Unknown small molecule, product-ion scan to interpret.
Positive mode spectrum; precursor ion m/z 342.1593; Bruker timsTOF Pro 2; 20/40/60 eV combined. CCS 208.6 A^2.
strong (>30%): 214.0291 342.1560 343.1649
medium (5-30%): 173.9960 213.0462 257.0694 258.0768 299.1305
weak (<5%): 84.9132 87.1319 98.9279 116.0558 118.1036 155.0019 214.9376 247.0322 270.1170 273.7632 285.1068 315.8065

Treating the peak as [M+H]+ leaves a neutral of 342.1593 - 1.0073 = 341.1520 Da.
Formula: C14H23N5O3S, -0.4 ppm, RDBE 6 (one of 43 candidates at 10 ppm).
Subformula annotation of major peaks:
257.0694 C9H13N4O3S+, loss of C5H11N
214.0291 C7H8N3O3S+, loss of C7H16N2
173.9960 C4H4N3O3S+, loss of C10H20N2
Solution: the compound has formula C14H23N5O3S and SMILES CCN1CCN(C(=O)c2cc3n(n2)CCN(C)S3(=O)=O)C(C)C1.
